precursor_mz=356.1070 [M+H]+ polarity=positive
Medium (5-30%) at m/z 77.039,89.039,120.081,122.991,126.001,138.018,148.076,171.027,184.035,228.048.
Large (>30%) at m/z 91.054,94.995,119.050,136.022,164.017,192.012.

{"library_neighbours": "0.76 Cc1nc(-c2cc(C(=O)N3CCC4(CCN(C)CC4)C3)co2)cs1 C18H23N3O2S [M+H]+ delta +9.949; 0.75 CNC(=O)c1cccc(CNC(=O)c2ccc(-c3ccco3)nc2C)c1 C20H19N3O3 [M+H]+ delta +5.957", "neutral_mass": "355.0991", "candidate_formulas": "C13H20F3N3OS2 (-0.7 ppm), C15H18FN3O4S (-1.4 ppm), C9H17F4N3O7 (-1.5 ppm), C18H17N3O3S (+1.9 ppm); 95 CHNOPSFCl formulas within 10 ppm", "formula": "C18H17N3O3S", "fragments": "192.012 C9H6NO2S+, 164.017 C8H6NOS+, 136.022 C7H6NS+, 119.050 C8H7O+, 91.054 C7H7+", "smiles": "CNC(=O)c1cccc(CNC(=O)c2coc(-c3csc(C)n3)c2)c1", "name": "5-(2-methyl-1,3-thiazol-4-yl)-N-{[3-(methylcarbamoyl)phenyl]methyl}furan-3-carboxamide", "instrument": "Bruker timsTOF Pro 2", "collision_energy": "60 eV", "ccs": "178.2"}
